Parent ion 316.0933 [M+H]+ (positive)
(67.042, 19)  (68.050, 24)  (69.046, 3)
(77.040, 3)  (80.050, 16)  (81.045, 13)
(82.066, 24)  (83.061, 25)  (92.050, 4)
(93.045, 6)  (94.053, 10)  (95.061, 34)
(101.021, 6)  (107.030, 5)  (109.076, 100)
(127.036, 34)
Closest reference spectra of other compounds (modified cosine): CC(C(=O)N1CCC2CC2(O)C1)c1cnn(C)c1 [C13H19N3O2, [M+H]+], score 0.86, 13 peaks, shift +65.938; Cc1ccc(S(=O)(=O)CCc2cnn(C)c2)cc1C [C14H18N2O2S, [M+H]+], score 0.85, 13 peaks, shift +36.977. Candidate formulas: C21H11F2N (+0.2 ppm), C8H19ClN5O4P (-0.9 ppm), C13H15F2N3O2S (+2.3 ppm), C16H9N7O (-2.6 ppm), C11H20F2NO3PS (-3.0 ppm); 51 CHNOPSFCl formulas within 10 ppm. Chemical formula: C13H15F2N3O2S. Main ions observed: 127.036 C7H5F2+, 109.076 C6H9N2+, 95.061 C5H7N2+. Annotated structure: Cn1cc(CCNS(=O)(=O)c2ccccc2C(F)F)cn1. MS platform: Bruker timsTOF Pro 2. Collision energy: 60 eV. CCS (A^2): 166.8.
